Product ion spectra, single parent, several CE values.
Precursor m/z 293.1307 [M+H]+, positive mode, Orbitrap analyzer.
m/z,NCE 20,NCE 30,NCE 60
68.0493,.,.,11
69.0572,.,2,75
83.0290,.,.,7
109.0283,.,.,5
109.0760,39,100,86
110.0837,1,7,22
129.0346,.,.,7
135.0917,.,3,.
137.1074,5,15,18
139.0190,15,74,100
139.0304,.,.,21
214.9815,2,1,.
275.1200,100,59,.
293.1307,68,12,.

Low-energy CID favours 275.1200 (C15H16FN2O2+), whereas high-energy CID favours 139.0190 (C7H4FO2+).
{"formula": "C15H17FN2O3", "class": "Benzenoids > Benzene and substituted derivatives > Benzoic acids and derivatives", "smiles": "c1(C)n[nH]c(C)c1CCCOc1cc(C(=O)O)ccc1F", "name": "Acoramidis"}
